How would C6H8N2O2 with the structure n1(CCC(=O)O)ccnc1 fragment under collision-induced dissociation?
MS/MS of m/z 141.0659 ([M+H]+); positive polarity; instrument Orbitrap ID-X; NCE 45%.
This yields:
42.0337 3
43.0177 5 C2H3O+
45.0333 11 C2H5O+
55.0176 4 C3H3O+
69.0444 100 C3H5N2+
73.0281 18 C3H5O2+
81.0444 10 C4H5N2+
141.0657 7 C6H9N2O2+
